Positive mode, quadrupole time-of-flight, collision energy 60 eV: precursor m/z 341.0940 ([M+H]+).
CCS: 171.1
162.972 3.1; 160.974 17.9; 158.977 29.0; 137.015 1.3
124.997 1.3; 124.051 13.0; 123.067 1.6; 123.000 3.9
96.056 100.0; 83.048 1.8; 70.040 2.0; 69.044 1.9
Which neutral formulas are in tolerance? C15H18Cl2N4O (+2.8 ppm), C14H12N8OS (+3.7 ppm), C16H12F4N2O2 (+9.5 ppm); 102 CHNOPSFCl formulas within 10 ppm
Molecular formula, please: C15H18Cl2N4O
Write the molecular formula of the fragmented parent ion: C15H19Cl2N4O+
Which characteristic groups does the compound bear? amide, benzene ring, aryl chloride
SMILES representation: n1c[nH]c(CCC(=O)NCC(C)(C)c2ccc(Cl)c(Cl)c2)n1
